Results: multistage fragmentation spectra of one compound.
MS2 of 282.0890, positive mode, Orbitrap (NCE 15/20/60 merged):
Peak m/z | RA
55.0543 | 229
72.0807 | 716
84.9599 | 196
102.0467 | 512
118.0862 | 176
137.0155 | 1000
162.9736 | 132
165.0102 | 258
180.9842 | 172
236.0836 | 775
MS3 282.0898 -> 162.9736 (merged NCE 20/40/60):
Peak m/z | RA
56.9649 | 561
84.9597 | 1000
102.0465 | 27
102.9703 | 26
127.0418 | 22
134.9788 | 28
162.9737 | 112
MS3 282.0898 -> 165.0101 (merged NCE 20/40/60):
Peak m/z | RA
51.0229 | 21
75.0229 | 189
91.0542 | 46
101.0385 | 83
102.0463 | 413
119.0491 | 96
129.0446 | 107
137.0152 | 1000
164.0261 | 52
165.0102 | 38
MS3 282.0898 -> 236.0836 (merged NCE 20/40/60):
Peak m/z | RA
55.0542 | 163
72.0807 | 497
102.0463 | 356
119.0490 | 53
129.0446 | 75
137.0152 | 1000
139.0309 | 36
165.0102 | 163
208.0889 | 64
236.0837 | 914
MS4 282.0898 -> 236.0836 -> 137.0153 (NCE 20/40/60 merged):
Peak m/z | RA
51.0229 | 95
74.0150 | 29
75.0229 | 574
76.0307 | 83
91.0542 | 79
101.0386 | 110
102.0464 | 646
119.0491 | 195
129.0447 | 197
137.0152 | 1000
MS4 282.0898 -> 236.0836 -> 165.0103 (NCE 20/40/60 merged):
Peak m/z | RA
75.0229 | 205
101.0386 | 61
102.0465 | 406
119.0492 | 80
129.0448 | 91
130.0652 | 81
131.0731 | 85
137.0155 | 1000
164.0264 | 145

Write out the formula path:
C14H17ClNO3+ -(C5H11NO2)-> C9H6ClO+
C14H17ClNO3+ -(CH2O2)-> C13H15ClNO+ -(C5H9NO)-> C8H6Cl+
C14H17ClNO3+ -(CH2O2)-> C13H15ClNO+ -(C4H9N)-> C9H6ClO+
1. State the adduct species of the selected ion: [M+H]+
2. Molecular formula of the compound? C14H16ClNO3
3. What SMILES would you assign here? CC(C)C(NC(=O)C1Cc2ccc(Cl)cc21)C(=O)O
